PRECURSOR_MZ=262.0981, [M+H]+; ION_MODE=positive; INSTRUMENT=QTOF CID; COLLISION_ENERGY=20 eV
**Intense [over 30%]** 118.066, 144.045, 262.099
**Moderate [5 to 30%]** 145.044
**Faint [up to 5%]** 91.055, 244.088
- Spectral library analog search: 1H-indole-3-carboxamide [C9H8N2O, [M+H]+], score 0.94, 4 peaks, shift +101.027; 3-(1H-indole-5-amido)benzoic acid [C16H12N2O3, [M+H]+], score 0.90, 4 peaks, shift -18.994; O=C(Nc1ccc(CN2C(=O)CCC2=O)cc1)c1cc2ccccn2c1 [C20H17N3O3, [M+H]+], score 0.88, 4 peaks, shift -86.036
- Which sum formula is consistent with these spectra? C16H11N3O
- Structure, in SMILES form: N#Cc1ccccc1NC(=O)c1c[nH]c2ccccc12
- State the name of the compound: N-(2-cyanophenyl)-1H-indole-3-carboxamide
